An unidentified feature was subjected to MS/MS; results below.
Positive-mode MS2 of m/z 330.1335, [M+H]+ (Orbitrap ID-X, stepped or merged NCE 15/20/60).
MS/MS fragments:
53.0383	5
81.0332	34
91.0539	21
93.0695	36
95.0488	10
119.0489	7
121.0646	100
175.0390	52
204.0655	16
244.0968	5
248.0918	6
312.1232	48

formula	C18H19NO5
groups	amide; alcohol; methoxy; benzene ring; furan
smiles	COc1cccc2cc(C(=O)NCC(C)(O)Cc3ccco3)oc12
